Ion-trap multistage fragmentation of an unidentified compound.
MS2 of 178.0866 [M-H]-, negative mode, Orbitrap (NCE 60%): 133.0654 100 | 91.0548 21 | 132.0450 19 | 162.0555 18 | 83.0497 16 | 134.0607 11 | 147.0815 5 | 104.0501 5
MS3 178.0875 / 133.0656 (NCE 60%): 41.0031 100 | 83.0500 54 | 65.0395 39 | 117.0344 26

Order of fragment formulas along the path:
C10H12NO2-, minus CH3NO gives C9H9O-
formula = C10H13NO2
class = Lipids and lipid-like molecules > Prenol lipids > Monoterpenoids
smiles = Cc1cc(O)c(C(C)C)cc1N=O
